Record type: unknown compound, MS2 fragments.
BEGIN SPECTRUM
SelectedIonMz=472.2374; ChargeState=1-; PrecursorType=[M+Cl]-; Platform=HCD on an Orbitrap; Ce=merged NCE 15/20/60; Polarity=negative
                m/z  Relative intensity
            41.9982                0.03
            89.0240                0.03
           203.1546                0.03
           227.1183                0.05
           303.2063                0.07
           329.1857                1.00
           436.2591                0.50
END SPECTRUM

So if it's [M+Cl]-, the molecule itself is 472.2374 - 34.9694 = 437.2680 Da.
Entry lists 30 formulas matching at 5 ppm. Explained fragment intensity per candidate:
C17H37FN7O3P +0.1 ppm, 98%
C26H35N3O3 +0.4 ppm, 100%
C21H36ClN7O +2.3 ppm, 96%
C20H36N7O2P +2.7 ppm, 98%
C19H32FN9O2 +3.9 ppm, 98%
Result: C26H35N3O3 (+0.4 ppm, RDBE 11). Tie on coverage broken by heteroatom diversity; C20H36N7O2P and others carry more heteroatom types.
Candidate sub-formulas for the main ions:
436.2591 C26H34N3O3-, loss of hydrogen chloride (ClH)
329.1857 C19H25N2O3-, loss of C7H10ClN
303.2063 C18H27N2O2-, loss of C8H8ClNO
227.1183 C14H15N2O-, loss of C12H20ClNO2
203.1546 C13H19N2-, loss of C13H16ClNO3
So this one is IDO-IN-4, C26H35N3O3, with SMILES c1(NC(=O)Nc2ccc(C)cc2)cc(C2CC2C(=O)O)ccc1N(CC(C)C)CC(C)C.
